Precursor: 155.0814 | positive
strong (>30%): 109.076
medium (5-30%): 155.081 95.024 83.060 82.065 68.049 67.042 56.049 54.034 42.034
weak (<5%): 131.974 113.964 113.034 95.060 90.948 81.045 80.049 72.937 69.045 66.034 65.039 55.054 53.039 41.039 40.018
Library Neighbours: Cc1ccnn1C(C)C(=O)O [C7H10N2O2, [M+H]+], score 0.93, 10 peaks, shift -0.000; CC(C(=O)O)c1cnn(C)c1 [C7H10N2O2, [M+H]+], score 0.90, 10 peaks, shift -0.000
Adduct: [M+H]+
Candidate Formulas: C7H10N2O2 (-0.7 ppm)
Formula: C7H10N2O2
Precursor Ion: C7H11N2O2+
Smiles: CC(C(=O)O)n1cc(C)cn1
Instrument: Orbitrap ID-X, MSn scans merged into one pseudo-MS2
Collision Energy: stepped or merged NCE 20/30/40/60
